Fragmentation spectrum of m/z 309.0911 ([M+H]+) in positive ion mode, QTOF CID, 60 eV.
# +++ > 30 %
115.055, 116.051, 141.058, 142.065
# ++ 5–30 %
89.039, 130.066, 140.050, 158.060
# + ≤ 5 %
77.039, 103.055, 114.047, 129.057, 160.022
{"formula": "C14H16N2O4S", "name": "3-(N-methyl-7-methylquinoline-8-sulfonamido)propanoic acid", "smiles": "Cc1ccc2cccnc2c1S(=O)(=O)N(C)CCC(=O)O"}
